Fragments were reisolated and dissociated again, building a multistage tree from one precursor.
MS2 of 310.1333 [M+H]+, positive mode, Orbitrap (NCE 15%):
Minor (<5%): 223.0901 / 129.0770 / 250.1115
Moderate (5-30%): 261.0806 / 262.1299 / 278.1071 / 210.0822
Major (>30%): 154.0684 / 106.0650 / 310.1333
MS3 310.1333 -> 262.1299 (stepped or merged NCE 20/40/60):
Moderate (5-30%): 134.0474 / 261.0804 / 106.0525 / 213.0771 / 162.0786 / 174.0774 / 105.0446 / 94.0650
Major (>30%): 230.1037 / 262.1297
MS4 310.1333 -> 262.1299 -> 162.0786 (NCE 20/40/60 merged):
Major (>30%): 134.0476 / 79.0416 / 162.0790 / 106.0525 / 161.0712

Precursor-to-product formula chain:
C13H20N5O2S+ -(CH4S)-> C12H16N5O2+
{"formula": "C13H19N5O2S", "smiles": "C(=O)(Nc1n[nH]c(COC)n1)C(CCSC)n1cccc1"}
